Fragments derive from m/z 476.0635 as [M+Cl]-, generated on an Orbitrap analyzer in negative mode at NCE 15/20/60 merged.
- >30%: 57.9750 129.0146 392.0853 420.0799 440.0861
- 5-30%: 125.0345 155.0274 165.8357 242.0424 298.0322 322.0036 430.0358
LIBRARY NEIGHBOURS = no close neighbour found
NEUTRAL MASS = 441.0959
FORMULA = C22H17F2N3O3S
SMILES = Cc1nc2scc(-c3cccc(NC(=O)COc4ccc(F)cc4F)c3)n2c(=O)c1C
